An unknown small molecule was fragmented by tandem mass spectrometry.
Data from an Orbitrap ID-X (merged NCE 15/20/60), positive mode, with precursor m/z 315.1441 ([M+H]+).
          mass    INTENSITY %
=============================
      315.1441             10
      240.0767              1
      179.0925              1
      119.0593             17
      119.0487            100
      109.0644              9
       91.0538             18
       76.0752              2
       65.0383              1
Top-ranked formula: C16H18N4O3. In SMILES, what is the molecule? c1cc(C(=O)Nc2nccnc2C(=O)NCCOC)ccc1C. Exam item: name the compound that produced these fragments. N-(2-METHOXYETHYL)-3-(4-METHYLBENZAMIDO)PYRAZINE-2-CARBOXAMIDE.
